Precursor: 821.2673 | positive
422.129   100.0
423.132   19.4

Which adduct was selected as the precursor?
[2M+Na]+
Determine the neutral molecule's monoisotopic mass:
399.1394
Best-fit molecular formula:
C21H19F2N3O3
Instrument:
Bruker timsTOF Pro 2
CE:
40 eV
Collision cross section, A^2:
277.1
